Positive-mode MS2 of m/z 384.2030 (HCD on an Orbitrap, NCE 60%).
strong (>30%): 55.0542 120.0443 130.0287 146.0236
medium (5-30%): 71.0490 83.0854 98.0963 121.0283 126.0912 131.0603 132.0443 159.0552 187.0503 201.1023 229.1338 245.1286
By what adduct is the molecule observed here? [M+H]+. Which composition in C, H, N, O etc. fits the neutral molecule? C20H25N5O3. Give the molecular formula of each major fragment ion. 146.0236 C8H4NO2+, 130.0287 C8H4NO+, 55.0542 C4H7+. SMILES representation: N1(C(=O)c2ccc(NC(=O)c3cn(C4CCOC4)nn3)cc2)CCCCCC1.
